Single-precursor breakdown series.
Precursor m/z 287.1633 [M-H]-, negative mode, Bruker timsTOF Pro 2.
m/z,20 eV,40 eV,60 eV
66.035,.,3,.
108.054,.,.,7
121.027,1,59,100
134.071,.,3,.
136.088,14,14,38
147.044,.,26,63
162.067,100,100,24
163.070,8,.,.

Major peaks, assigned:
162.067 C8H8N3O-, 136.088 C7H10N3-
Top-ranked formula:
C14H20N6O
Molecular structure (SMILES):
CC1CC1c1cc(NC(=O)Nc2ccn(C(C)C)n2)[nH]n1
